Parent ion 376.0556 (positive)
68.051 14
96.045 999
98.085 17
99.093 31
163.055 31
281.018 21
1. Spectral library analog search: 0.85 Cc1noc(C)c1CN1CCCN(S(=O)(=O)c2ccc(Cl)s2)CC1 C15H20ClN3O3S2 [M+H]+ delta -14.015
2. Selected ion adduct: [M+H]+
3. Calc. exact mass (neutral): 375.0478
4. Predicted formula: C14H18ClN3O3S2
5. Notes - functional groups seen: tertiary amine, sulfonamide, thiophene, aryl chloride
6. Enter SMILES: Cc1ncc(CN2CCCN(S(=O)(=O)c3ccc(Cl)s3)CC2)o1
7. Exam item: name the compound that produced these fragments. 1-[(5-chlorothiophen-2-yl)sulfonyl]-4-[(2-methyl-1,3-oxazol-5-yl)methyl]-1,4-diazepane
8. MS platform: Bruker timsTOF Pro 2
9. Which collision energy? 40 eV
10. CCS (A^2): 181.3
